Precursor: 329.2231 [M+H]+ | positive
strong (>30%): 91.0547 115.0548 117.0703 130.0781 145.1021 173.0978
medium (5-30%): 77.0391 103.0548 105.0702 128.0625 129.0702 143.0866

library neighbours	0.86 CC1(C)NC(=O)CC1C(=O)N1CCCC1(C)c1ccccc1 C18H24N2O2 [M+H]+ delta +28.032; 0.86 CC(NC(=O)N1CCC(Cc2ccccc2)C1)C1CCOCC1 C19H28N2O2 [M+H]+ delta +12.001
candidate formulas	C20H28N2O2 (+2.3 ppm), C18H33O3P (-2.8 ppm), C17H32ClF3 (+4.1 ppm), C25H28 (-10.0 ppm); 20 CHNOPSFCl formulas within 10 ppm
formula	C20H28N2O2
precursor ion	C20H29N2O2+
fragments	173.0978 C12H13O+; 145.1021 C11H13+; 130.0781 C10H10+; 129.0702 C10H9+; 117.0703 C9H9+; 115.0548 C9H7+; 105.0702 C8H9+; 91.0547 C7H7+
groups	amide; benzene ring; piperidine
smiles	CN(C)C(=O)C1CCN(C(=O)c2cccc(C3CCCC3)c2)CC1
instrument	Bruker timsTOF Pro 2
collision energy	60 eV
ccs	186.2
